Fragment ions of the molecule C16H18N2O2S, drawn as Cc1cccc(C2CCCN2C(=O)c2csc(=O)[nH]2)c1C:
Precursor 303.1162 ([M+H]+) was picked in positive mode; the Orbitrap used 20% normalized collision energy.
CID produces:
intense [> 30 %]: 159.1168. moderate [5–30 %]: 303.1163,197.0379,157.0066,145.0066,70.0651. faint [≤ 5 %]: 114.0008.
